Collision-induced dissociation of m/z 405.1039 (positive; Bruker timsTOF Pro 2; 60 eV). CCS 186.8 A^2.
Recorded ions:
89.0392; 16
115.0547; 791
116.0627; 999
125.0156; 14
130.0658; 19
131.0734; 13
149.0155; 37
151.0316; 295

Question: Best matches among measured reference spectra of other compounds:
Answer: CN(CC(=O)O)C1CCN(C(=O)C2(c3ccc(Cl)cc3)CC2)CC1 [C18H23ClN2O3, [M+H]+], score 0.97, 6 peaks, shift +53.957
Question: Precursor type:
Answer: [M+H]+
Question: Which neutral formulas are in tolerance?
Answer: C20H21ClN2O3S (+1.2 ppm), C17H21FO8S (+6.2 ppm), C12H19ClF6N2O4 (+7.1 ppm); 216 CHNOPSFCl formulas within 10 ppm
Question: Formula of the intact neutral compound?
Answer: C20H21ClN2O3S
Question: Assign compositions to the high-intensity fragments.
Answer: 151.0316 C9H8Cl+; 116.0627 C9H8+; 115.0547 C9H7+
Question: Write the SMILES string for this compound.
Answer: CS(=O)(=O)N1CCN(C(=O)C2(c3cccc(Cl)c3)CC2)Cc2ccccc21
